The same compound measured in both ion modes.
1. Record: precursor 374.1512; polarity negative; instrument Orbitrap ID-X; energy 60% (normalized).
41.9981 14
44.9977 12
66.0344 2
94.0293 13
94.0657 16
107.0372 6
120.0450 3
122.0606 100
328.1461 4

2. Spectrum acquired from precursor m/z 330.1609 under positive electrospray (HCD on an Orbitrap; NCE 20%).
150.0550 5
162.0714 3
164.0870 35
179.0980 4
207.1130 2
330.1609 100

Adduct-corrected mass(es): 329.1530 from 374.1512 as [M+HCOO]-, 329.1536 from 330.1609 as [M+H]+.
Assigned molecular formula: C18H20FN3O2. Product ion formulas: from the [M+H]+ precursor, 179.0980 C10H12FN2+, 164.0870 C10H11FN+, 150.0550 C8H8NO2+. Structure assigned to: 6-ethyl-N-[1-(2-fluorophenyl)pyrrolidin-3-yl]-2-oxo-1,2-dihydropyridine-4-carboxamide. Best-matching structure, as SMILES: c1ccc(F)c(N2CCC(NC(=O)c3cc(CC)[nH]c(=O)c3)C2)c1.
